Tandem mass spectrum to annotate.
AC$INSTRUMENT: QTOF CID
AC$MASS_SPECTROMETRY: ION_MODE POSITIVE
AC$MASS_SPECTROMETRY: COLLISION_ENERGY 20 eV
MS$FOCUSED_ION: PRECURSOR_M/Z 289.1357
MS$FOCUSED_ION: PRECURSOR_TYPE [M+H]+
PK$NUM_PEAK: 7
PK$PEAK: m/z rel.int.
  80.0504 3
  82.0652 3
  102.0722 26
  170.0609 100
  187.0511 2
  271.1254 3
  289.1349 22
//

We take [M+H]+, so the intact neutral weighs 289.1357 - 1.0073 = 288.1284 Da.
Exam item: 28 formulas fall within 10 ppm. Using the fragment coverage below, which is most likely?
C9H17FN8S +1.2 ppm, 98%
C16H17FN2O2 +3.5 ppm, 100%
C11H18ClFN6 +6.5 ppm, 98%
C9H14F2N8O +8.9 ppm, 100%
Tie-break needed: C16H17FN2O2 = C9H14F2N8O on fragment coverage. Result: C16H17FN2O2 (+3.5 ppm, RDBE 9).
Assigned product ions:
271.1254 C16H16FN2O+, loss of water (H2O)
102.0722 C5H9FN+, loss of C11H9NO2
Suggested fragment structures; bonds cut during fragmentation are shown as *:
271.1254 *CC1CC(F)CN1C(=O)c1ccc(C2(C#N)CC2)cc1
102.0722 *CC1CC(F)CN1*
Structure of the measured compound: 1-{4-[(2S,4S)-4-fluoro-2-(hydroxymethyl)pyrrolidine-1-carbonyl]phenyl}cyclopropane-1-carbonitrile, C16H17FN2O2, N#CC1(c2ccc(C(=O)N3CC(F)CC3CO)cc2)CC1.
